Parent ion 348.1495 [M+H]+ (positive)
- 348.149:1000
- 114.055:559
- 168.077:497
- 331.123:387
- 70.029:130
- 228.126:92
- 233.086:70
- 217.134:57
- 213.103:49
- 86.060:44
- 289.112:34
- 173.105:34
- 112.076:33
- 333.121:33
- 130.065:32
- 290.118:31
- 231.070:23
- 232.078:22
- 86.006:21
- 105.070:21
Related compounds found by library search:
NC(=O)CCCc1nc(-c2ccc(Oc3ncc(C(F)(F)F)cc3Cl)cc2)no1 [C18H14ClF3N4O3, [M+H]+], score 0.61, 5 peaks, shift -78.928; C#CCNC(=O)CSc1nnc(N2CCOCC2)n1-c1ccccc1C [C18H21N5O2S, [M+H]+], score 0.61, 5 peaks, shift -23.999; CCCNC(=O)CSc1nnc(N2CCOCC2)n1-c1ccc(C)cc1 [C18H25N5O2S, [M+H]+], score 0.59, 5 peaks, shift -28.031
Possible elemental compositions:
C16H21N5O2S (+1.8 ppm), C13H20ClF2N7 (-4.2 ppm), C10H23F2N5O4S (-4.8 ppm); 65 CHNOPSFCl formulas within 10 ppm
Anyone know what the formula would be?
C16H21N5O2S
Peak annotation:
331.123 C16H19N4O2S+, 289.112 C14H17N4OS+, 233.086 C11H13N4S+, 86.060 C4H8NO+, 70.029 C3H4NO+
Functional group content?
amide, thioether, benzene ring, morpholine
Proposed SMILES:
CCc1cccc(-n2c(SCC(N)=O)nnc2N2CCOCC2)c1
Molecule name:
2-{[4-(3-ethylphenyl)-5-(morpholin-4-yl)-4H-1,2,4-triazol-3-yl]sulfanyl}acetamide
Instrument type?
Bruker timsTOF Pro 2
CE:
stepped 20/40/60 eV
Collision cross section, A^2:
182.3
